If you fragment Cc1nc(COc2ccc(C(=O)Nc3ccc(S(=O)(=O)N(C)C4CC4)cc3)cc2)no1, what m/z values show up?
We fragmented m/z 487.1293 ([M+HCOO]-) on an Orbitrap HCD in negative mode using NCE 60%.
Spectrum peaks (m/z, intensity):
INTENSE (30-100%): 209.047, 210.055, 212.035, 226.050, 343.075 [C17H15N2O4S-] | MODERATE (5-30%): 83.025 [C3H3N2O-], 93.034 [C6H5O-], 155.004, 167.050, 182.060, 211.063, 213.042, 225.070 [C10H13N2O2S-], 231.011 | FAINT (0-5%): 41.998 [CNO-], 107.037, 122.024, 181.053, 198.055, 274.017 [C13H8NO4S-]
